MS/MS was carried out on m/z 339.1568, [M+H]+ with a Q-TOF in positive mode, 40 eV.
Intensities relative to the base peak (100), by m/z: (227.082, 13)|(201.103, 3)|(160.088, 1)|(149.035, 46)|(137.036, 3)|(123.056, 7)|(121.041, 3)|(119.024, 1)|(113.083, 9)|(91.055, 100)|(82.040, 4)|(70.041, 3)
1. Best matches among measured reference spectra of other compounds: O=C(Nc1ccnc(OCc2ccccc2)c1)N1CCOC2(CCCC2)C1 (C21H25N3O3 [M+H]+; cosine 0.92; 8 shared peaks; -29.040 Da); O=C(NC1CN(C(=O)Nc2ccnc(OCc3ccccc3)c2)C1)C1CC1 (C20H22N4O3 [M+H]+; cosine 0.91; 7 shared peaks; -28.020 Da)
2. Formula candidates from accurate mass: C17H18N6O2 (+1.2 ppm), C14H24F6S (-2.3 ppm), C14H24F2N2O3S (+5.8 ppm), C8H21F3N6O5 (-9.0 ppm); 54 CHNOPSFCl formulas within 10 ppm
3. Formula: C17H18N6O2
4. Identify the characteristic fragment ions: 91.055 = benzyl/tropylium
5. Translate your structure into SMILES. CN(Cc1nnc[nH]1)C(=O)Nc1ccnc(OCc2ccccc2)c1
